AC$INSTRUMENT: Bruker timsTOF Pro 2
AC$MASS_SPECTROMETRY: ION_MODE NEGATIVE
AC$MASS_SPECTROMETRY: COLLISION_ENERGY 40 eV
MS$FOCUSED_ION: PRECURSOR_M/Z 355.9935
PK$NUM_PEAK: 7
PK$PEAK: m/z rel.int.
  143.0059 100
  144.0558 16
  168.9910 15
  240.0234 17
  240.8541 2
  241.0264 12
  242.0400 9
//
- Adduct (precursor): [M+Cl]-
- What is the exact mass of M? 321.0238
- Give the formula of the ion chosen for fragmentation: C12H13Cl2FNO4S-
- Top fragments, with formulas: 242.0400 C11H10ClFNO2-, 240.0234 C11H8ClFNO2-, 143.0059 C7H5ClF-
- Assign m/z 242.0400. C11H10ClFNO2-
- Seeing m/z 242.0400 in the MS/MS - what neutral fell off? CH3ClO2S
- What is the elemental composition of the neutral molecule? C12H13ClFNO4S
- Anyone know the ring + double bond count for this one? 6
- What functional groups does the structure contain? amide, alcohol, benzene ring, aryl fluoride, aryl chloride
- Elucidated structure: O=C(Cc1ccc(Cl)c(F)c1)NC1CS(=O)(=O)CC1O
